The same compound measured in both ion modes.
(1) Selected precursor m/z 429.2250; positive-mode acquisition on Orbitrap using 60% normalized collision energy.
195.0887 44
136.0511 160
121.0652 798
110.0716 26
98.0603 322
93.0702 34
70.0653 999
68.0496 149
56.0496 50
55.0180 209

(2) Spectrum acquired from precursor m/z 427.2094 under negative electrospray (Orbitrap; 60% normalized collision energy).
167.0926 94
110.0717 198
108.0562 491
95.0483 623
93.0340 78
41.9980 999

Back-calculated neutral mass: 428.2177 from 429.2250 as [M+H]+; 428.2167 from 427.2094 as [M-H]-.
Write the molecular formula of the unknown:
C21H28N6O4
Main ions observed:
from the [M-H]- precursor, 110.0717 C5H8N3-; 108.0562 C5H6N3-; 95.0483 C4H5N3-; 93.0340 C6H5O-; 41.9980 CNO-
Structure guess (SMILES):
CNC(=O)Cn1nc(NC(=O)NC(C)c2ccc(OCC(=O)NC3CC3)cc2)cc1C
